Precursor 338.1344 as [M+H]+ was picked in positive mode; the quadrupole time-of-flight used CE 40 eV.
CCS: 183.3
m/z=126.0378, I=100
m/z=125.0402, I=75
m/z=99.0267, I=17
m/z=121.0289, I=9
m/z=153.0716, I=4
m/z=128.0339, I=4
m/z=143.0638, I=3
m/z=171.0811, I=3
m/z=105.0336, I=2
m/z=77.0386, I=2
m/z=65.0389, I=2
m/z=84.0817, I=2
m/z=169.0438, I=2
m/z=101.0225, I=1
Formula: C16H20FN3O2S
Fragments: 153.0716 C9H10FO+; 125.0402 C7H6FO+
Smiles: CCOc1ccc(CNC(=O)NCc2ncc(CC)s2)cc1F
